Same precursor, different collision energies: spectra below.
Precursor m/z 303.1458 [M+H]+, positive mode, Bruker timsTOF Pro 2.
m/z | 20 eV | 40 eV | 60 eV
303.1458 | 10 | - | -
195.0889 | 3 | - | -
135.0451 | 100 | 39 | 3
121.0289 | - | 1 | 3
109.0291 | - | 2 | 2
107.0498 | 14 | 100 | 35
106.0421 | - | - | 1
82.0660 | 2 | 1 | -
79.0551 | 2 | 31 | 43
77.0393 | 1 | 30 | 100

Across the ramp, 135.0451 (C8H7O2+) is the base peak at the low end and 77.0393 (C6H5+) at the high end.
1. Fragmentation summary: 135.0451 C8H7O2+, 107.0498 C7H7O+, 79.0551 C6H7+, 77.0393 C6H5+
2. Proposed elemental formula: C15H18N4O3
3. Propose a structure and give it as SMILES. O=C(c1ccoc1C1CC1)N1CCC(O)(Cn2ccnn2)C1
